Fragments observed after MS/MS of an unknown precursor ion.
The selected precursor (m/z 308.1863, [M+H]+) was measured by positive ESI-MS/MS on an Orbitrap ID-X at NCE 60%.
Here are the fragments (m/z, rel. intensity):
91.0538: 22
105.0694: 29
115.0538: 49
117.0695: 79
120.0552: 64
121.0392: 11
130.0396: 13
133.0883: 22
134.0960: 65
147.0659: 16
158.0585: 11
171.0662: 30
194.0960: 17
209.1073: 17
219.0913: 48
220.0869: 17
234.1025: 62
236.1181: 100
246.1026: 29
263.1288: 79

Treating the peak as [M+H]+ leaves a neutral of 308.1863 - 1.0073 = 307.1790 Da.
Against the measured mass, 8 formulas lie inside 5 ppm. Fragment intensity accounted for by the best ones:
C10H25N7O2S -0.1 ppm, 47%
C10H22F5N5 -1.7 ppm, 41%
C17H25NO4 +2.2 ppm, 34%
C18H21N5 -2.2 ppm, 95%
On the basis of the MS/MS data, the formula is C18H21N5 (-2.2 ppm; 11 rings and double bonds).
Key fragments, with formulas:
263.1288 C16H15N4+, loss of dimethylamine or ethylamine (C2H7N)
234.1025 C15H12N3+, loss of C3H10N2
134.0960 C9H12N+, loss of C9H10N4
117.0695 C9H9+, loss of C9H13N5
115.0538 C9H7+, loss of C9H15N5
Substructure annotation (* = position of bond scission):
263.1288 *C(CNc1ncnc2ncccc12)c1ccc(C)cc1
117.0695 *CC(*)c1ccc(C)cc1
115.0538 *CC(*)c1ccc(C)cc1
So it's Cc1ccc(C(CNc2ncnc3ncccc23)N(C)C)cc1, which fits C18H21N5.
